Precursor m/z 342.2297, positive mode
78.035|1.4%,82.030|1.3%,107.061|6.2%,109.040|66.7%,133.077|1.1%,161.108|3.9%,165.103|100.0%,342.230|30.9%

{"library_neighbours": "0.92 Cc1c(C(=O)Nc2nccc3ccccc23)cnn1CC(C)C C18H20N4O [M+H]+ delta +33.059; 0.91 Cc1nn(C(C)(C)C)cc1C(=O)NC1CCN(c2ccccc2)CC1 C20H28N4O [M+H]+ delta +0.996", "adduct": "[M+H]+", "formula": "C19H27N5O", "smiles": "CCCCn1cc(C(=O)NC2CCN(c3ccccn3)CC2)c(C)n1", "instrument": "Bruker timsTOF Pro 2", "collision_energy": "20/40/60 eV combined", "ccs": "191.9"}
